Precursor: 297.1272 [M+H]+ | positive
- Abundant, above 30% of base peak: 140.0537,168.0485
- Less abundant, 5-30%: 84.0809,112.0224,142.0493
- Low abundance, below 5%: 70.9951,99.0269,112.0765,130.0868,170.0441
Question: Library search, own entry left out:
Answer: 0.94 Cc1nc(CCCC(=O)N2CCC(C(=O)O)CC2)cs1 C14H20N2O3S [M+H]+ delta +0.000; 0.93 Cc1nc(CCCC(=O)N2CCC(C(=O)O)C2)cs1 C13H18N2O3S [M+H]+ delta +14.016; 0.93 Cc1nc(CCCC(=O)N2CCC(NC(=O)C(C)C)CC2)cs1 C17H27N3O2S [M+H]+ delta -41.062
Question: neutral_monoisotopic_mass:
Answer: 296.1195
Question: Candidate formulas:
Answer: C14H20N2O3S (+1.6 ppm), C12H17FN6S (-6.8 ppm), C11H24N2O3S2 (-9.8 ppm); 34 CHNOPSFCl formulas within 10 ppm
Question: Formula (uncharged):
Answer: C14H20N2O3S
Question: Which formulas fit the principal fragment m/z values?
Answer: 168.0485 C8H10NOS+; 142.0493 C6H8NO3+; 140.0537 C7H10NS+; 130.0868 C6H12NO2+; 112.0765 C6H10NO+; 112.0224 C5H6NS+; 84.0809 C5H10N+
Question: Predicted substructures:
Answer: carboxylic acid, amide, piperidine, thiazole
Question: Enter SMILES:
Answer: C1(C(=O)O)CCCN(C(=O)CCCc2csc(C)n2)C1
Question: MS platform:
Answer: Bruker timsTOF Pro 2
Question: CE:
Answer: 40 eV
Question: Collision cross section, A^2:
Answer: 165.1
